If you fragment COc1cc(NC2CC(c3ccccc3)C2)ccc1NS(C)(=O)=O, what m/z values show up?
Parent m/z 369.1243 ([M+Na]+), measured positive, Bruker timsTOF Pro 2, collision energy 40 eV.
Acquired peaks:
mz,intensity
91.056,20
106.065,6
107.061,4
116.062,8
117.061,4
131.086,100
134.084,4
137.068,9
137.071,7
163.088,8
163.113,4
164.092,4
266.993,7
267.151,41
274.107,9
274.112,8
CCS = 179.1
